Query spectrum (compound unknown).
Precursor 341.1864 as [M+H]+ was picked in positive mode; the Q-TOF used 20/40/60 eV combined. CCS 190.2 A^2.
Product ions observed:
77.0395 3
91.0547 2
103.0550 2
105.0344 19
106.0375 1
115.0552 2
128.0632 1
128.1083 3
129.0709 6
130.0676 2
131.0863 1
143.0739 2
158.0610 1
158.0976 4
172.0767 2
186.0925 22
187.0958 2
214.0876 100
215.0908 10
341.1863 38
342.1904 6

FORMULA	C20H24N2O3
SMILES	O=C(CCCc1ncc(-c2ccccc2)o1)N1CCC2(CCOC2)C1
